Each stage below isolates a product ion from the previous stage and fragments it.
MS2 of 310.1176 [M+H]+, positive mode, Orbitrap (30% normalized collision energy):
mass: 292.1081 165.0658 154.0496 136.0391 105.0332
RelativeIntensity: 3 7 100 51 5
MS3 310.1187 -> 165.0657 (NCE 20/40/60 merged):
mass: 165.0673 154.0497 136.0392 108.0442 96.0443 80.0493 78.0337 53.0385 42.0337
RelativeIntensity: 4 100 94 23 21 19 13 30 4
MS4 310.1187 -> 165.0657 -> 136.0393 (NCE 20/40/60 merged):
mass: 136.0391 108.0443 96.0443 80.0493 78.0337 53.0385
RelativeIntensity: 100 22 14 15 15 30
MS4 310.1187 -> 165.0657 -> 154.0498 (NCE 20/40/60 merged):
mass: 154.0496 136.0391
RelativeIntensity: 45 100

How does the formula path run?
C17H16N3O3+ -(C9H7NO)-> C8H9N2O2+ -(CH3N)-> C7H6NO2+
Q: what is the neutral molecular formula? C17H15N3O3. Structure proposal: Cn1cccc(C(=O)NCc2cc(-c3ccccc3)on2)c1=O.
